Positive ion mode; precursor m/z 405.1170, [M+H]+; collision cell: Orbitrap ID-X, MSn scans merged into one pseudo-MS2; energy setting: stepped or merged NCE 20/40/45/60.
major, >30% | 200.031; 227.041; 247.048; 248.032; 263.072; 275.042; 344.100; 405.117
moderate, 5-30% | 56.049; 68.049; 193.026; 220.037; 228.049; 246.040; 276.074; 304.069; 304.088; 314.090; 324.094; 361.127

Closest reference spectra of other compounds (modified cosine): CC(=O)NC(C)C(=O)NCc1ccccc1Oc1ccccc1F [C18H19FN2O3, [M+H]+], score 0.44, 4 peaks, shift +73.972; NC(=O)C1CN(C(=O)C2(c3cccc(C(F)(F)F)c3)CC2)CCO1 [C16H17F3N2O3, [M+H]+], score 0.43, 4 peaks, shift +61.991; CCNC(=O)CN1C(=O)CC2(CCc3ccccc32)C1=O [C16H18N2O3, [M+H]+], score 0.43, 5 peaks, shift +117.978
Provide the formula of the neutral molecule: C19H15F3N4O3
Which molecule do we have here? Tosufloxacin
Write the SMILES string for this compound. NC1CCN(c2nc3c(cc2F)c(=O)c(C(=O)O)cn3-c2ccc(F)cc2F)C1
